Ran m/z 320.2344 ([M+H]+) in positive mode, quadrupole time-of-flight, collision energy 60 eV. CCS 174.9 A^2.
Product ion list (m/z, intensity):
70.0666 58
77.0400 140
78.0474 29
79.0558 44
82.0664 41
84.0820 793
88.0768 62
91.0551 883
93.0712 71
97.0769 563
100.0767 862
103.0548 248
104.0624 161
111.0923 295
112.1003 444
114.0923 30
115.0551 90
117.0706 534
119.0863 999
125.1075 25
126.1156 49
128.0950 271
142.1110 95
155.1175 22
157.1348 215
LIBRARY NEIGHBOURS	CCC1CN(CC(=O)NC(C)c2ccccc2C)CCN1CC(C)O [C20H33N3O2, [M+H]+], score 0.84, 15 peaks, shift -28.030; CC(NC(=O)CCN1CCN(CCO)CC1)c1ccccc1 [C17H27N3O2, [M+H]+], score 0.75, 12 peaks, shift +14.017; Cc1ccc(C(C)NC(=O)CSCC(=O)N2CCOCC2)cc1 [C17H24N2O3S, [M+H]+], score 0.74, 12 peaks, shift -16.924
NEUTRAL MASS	319.2260
FORMULA	C18H29N3O2
FRAGMENTS	119.0863 C9H11+, 117.0706 C9H9+, 112.1003 C6H12N2+, 111.0923 C6H11N2+, 100.0767 C5H10NO+, 97.0769 C5H9N2+, 91.0551 C7H7+, 84.0820 C5H10N+
DIAGNOSTIC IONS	91.0551 = benzyl/tropylium
SMILES	N1(CCO)CCN(C(C)C(=O)NC(C)c2ccccc2C)CC1
